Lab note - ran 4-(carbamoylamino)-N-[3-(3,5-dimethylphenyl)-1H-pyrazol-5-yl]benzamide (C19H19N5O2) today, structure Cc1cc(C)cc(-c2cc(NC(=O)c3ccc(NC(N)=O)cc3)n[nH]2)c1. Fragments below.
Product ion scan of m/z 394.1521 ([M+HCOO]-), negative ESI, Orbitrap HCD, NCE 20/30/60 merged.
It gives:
strong (>30%): 348.146 [C19H18N5O2-] 212.082 [C12H10N3O-] 305.140 [C18H17N4O-]
medium (5-30%): 186.103 [C11H12N3-] 92.050 [C6H6N-] 135.031
weak (<5%): 41.998 [CNO-] 196.087 [C12H10N3-] 348.029
